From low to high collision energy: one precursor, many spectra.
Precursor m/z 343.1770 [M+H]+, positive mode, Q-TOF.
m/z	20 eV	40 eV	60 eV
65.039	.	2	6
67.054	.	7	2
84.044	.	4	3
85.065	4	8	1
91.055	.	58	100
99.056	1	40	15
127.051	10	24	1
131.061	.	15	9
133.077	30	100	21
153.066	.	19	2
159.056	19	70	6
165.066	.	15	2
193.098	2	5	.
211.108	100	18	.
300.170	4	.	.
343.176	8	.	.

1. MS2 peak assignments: 159.056 C9H7N2O+; 153.066 C7H9N2O2+; 133.077 C8H9N2+; 131.061 C8H7N2+; 99.056 C4H7N2O+; 91.055 C7H7+
2. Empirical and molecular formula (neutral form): C18H22N4O3
3. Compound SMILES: C1CC(N2CCC(Nc3nc(-c4ccc(C)cc4)no3)C2=O)CCO1
